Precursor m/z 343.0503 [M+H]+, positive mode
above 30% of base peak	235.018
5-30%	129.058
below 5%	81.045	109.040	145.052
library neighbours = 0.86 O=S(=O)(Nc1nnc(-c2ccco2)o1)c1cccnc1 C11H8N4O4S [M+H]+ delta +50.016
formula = C15H10N4O4S
fragments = 129.058 C9H7N+
rdbe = 13
groups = sulfonamide, benzene ring, pyridine, furan
smiles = O=S(=O)(Nc1nnc(-c2ccco2)o1)c1cccc2ncccc12
instrument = Bruker timsTOF Pro 2
collision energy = 40 eV
ccs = 180.2
